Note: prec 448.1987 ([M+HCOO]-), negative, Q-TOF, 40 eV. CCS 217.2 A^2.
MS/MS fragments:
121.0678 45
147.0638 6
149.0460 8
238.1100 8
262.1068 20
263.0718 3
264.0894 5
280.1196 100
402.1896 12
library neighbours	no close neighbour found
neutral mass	403.2008
formula	C23H25N5O2
neutral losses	CH2O2 (formic acid from the adduct) to 402.1896
smiles	Cc1ccc(C)c(OCC(O)Cn2cnc3c(NCc4ccccc4)ncnc32)c1
